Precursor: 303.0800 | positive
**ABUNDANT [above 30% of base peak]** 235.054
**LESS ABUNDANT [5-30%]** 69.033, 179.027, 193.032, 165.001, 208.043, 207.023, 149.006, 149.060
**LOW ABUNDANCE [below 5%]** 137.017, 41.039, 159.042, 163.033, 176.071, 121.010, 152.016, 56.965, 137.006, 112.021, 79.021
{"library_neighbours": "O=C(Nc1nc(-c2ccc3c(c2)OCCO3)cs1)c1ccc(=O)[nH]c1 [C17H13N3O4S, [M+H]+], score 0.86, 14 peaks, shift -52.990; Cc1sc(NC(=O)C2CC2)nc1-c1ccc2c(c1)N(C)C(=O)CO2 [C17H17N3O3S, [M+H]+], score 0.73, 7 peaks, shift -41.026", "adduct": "[M+H]+", "candidate_formulas": "C15H14N2O3S (+0.7 ppm), C15H12ClFN4 (-2.4 ppm), C12H18ClF3OS (+2.7 ppm), C12H21ClF2S2 (-4.6 ppm), C12H12F6O2 (-4.7 ppm); 30 CHNOPSFCl formulas within 5 ppm", "formula": "C15H14N2O3S", "smiles": "O=C(Nc1nc(-c2ccc3c(c2)OCCO3)cs1)C1CC1", "instrument": "Orbitrap ID-X", "collision_energy": "60% (normalized)"}
